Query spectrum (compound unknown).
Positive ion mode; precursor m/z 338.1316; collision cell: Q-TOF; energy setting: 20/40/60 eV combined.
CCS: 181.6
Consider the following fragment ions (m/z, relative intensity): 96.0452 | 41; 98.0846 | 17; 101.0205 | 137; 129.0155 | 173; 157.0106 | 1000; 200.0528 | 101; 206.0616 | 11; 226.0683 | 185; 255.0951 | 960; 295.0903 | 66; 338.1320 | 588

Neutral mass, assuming [M+H]+: 338.1316 - 1.0073 = 337.1243 Da.
Accurate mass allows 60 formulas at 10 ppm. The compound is C16H17F2N3O3 (+1.6 ppm, 9 rings plus double bonds).
Fragment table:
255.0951 C12H13F2N2O2+, loss of C4H5NO
226.0683 C11H10F2NO2+, loss of C5H8N2O
157.0106 C7H3F2O2+, loss of C9H15N3O
129.0155 C6H3F2O+, loss of C10H15N3O2
101.0205 C5H3F2+, loss of C11H15N3O3
Everything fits N1(Cc2cc(C)no2)CCN(C(=O)c2c(F)ccc(O)c2F)CC1, a C16H17F2N3O3 molecule.
